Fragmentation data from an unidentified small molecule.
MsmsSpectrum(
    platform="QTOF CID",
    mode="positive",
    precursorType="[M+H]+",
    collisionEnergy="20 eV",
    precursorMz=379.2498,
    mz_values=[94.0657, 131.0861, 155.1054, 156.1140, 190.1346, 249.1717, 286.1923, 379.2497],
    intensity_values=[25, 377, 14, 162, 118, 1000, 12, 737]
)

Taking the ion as [M+H]+, the neutral mass is 379.2498 - 1.0073 = 378.2425 Da.
Mass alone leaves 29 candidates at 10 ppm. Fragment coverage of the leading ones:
C23H30N4O +1.5 ppm, 100%
C20H31FN4O2 -1.5 ppm, 100%
C21H35N2O2P -2.9 ppm, 83%
C16H27FN10 +5.6 ppm, 91%
C20H34N4OS -7.4 ppm, 100%
Equal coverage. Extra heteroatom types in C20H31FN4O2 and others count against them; C23H30N4O stands (+1.5 ppm, RDBE 11).
Product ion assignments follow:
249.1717 C13H21N4O+, loss of C10H10
190.1346 C11H16N3+, loss of C12H15NO
156.1140 C7H14N3O+, loss of C16H17N
131.0861 C10H11+, loss of C13H20N4O
Match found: C23H30N4O / C1CCC(N(C)C(=O)CN2CCN(Cc3cccnc3)CC2)c2ccccc21
